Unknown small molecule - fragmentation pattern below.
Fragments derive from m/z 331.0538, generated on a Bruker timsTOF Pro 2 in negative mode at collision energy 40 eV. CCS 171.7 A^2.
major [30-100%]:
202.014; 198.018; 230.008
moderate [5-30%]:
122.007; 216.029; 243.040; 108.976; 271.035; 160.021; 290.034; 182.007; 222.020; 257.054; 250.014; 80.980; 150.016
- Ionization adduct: [M-H]-
- What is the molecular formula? C14H12F4N2OS
- SMILES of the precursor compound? Cc1nc(CC(=O)NC(c2ccc(F)cc2)C(F)(F)F)cs1
